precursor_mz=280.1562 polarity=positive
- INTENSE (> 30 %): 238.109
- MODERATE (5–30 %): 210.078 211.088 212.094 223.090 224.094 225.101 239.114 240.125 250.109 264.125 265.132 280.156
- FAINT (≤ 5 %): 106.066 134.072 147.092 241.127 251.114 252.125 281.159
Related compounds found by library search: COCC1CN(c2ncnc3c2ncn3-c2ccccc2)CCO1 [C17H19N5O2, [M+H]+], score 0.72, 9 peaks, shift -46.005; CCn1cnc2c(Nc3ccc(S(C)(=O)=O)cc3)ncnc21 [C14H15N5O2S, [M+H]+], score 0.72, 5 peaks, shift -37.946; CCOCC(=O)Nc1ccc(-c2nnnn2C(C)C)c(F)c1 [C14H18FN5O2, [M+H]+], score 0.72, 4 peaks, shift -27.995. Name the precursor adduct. [M+H]+. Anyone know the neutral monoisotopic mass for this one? 279.1484. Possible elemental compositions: C16H17N5 (+1.9 ppm), C12H22FNO5 (+2.6 ppm), C15H22ClN3 (-4.7 ppm), C10H19F2N5O2 (-6.3 ppm); 14 CHNOPSFCl formulas within 10 ppm. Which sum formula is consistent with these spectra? C16H17N5. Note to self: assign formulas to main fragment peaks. 265.132 C15H15N5+, 264.125 C15H14N5+, 250.109 C14H12N5+, 240.125 C13H14N5+, 238.109 C13H12N5+, 224.094 C12H10N5+, 212.094 C11H10N5+, 210.078 C11H8N5+. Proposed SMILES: CCc1cccc(Nc2ncnc3c2ncn3C2CC2)c1. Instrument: Bruker timsTOF Pro 2. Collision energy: 40 eV. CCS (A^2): 170.7.
